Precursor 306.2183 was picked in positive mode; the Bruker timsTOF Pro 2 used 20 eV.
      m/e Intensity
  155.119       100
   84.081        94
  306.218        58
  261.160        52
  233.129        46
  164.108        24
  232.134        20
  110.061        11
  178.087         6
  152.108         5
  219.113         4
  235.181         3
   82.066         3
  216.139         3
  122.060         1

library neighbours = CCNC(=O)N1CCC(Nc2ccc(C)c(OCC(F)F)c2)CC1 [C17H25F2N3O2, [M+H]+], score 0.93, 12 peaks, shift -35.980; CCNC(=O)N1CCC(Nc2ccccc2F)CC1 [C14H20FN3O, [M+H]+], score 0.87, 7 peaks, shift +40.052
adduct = [M+H]+
formula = C17H27N3O2
precursor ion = C17H28N3O2+
fragments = 261.160 C15H21N2O2+; 233.129 C13H17N2O2+; 164.108 C10H14NO+; 155.119 C8H15N2O+; 84.081 C5H10N+
neutral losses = C2H7N (dimethylamine or ethylamine) to 261.160
smiles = C1CC(Nc2cccc(OCCC)c2)CCN1C(=O)NCC
